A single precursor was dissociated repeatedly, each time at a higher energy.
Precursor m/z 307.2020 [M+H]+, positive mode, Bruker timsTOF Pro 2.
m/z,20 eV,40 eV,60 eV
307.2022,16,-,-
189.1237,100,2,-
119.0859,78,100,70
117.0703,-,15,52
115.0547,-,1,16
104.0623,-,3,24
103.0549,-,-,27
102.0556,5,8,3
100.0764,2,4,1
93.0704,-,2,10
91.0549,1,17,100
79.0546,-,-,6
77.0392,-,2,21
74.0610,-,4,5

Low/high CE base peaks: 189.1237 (C8H17N2O3+) / 91.0549 (C7H7+).
1. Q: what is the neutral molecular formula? C17H26N2O3
2. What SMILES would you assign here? C(C1CN(C(C)c2cccc(C)c2)CCO1)N(C)CC(=O)O
